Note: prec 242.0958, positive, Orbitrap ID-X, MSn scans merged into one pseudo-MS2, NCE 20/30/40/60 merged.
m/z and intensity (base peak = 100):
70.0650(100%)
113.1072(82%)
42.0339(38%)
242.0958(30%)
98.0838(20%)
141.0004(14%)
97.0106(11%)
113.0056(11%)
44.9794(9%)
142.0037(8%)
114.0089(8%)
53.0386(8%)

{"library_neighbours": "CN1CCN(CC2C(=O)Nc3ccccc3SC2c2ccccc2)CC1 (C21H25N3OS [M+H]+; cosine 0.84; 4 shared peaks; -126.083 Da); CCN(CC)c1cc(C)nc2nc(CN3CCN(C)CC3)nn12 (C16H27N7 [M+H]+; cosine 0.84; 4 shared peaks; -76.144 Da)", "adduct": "[M+H]+", "formula": "C10H15N3O2S", "fragments": "113.1072 C6H13N2+; 98.0838 C5H10N2+; 70.0650 C4H8N+; 53.0386 C4H5+; 42.0339 C2H4N+", "rdbe": "5", "smiles": "CN1CCN(Cc2nc(C(=O)O)cs2)CC1"}
